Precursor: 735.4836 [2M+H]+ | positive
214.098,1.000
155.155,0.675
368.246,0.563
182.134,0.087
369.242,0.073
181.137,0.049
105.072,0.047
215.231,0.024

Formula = C21H29N5O
Fragments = 368.246 C21H30N5O+, 214.098 C12H12N3O+, 155.155 C9H19N2+, 105.072 C8H9+
Smiles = c1cc(C)cc(C)c1-n1cc(NC(=O)N2CCC(C3CCNC3)CC2)cn1
Instrument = Bruker timsTOF Pro 2
Collision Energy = 40 eV
Ccs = 274.3
